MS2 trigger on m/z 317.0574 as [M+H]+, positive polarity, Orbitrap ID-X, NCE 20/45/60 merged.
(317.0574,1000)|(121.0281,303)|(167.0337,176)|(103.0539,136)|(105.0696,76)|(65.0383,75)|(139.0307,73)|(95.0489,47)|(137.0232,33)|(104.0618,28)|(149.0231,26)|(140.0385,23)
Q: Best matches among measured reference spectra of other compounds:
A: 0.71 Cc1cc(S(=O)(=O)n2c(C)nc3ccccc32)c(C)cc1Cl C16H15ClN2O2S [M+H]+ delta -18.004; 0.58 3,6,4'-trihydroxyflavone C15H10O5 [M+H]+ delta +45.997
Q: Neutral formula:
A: C17H13ClO4
Q: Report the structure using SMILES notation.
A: c1(Cl)c(C)cc(Oc2coc3cc(O)ccc3c2=O)cc1C
